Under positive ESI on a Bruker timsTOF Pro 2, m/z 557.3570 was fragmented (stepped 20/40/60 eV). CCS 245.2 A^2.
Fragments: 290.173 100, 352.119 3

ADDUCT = [2M+Na]+
FORMULA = C15H25NO3
FRAGMENTS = 290.173 C15H25NNaO3+
